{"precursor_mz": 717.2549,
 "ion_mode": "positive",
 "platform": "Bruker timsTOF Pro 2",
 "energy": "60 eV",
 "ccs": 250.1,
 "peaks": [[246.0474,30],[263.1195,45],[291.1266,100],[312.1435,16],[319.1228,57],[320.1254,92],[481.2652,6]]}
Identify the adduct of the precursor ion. [2M+H]+. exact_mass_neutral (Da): 358.1241. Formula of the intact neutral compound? C18H16F2N4O2. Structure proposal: COc1ccc(C(F)(F)C(=O)Nc2cccc(-c3n[nH]c(C)n3)c2)cc1.
